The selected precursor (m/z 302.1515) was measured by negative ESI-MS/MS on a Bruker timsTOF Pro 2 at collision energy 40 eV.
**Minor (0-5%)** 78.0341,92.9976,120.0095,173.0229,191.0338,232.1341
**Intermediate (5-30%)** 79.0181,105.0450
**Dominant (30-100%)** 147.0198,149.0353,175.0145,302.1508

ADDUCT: [M-H]-
FORMULA: C16H21N3O3
RDBE: 8
GROUPS: amide; furan; pyrimidine; long alkyl chain
SMILES: Cc1oc2nc[nH]c(=O)c2c1C(=O)NC1CCCCCCC1
NAME: N-cyclooctyl-6-methyl-4-oxo-3H,4H-furo[2,3-d]pyrimidine-5-carboxamide
